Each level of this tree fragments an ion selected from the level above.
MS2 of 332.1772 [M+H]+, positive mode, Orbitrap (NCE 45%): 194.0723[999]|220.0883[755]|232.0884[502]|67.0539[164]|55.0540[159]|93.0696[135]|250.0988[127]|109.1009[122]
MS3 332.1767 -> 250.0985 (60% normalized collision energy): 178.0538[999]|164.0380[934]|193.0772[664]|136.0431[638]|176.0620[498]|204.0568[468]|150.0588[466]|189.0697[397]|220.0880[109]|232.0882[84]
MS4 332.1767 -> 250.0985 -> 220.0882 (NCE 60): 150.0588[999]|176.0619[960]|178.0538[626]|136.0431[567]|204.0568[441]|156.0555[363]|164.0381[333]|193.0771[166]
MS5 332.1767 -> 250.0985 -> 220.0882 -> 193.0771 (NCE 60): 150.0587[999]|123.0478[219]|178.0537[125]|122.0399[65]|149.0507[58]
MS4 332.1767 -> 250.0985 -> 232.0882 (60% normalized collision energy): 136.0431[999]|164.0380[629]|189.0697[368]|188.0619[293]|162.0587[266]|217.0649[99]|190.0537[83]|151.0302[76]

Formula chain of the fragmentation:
C18H23FN3O2+ -(C6H10)-> C12H13FN3O2+ -(CH2O)-> C11H11FN3O+ -(CHN)-> C10H10FN2O+
C18H23FN3O2+ -(C6H10)-> C12H13FN3O2+ -(H2O)-> C12H11FN3O+
{"formula": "C18H22FN3O2", "name": "8-fluoro-7-methoxy-N-{6-oxaspiro[4.5]decan-9-yl}quinazolin-4-amine", "smiles": "COc1ccc2c(NC3CCOC4(CCCC4)C3)ncnc2c1F"}
